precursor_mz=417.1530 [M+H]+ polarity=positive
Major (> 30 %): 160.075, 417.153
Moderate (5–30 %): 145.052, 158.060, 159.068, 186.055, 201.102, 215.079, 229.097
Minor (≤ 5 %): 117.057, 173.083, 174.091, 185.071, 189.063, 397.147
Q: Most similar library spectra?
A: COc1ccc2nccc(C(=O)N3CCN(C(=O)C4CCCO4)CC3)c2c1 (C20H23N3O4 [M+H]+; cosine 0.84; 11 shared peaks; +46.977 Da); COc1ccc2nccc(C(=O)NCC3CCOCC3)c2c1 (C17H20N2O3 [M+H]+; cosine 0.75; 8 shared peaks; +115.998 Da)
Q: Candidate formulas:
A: C21H19F3N4O2 (-0.7 ppm), C16H25FN6O2S2 (-1.7 ppm), C16H17FN10O3 (-2.9 ppm); 86 CHNOPSFCl formulas within 5 ppm
Q: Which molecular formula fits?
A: C21H19F3N4O2
Q: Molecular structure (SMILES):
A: COc1ccc2nccc(C(=O)N3CCN(c4ccc(C(F)(F)F)cn4)CC3)c2c1
Q: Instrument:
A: Orbitrap ID-X
Q: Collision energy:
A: merged NCE 20/45/60
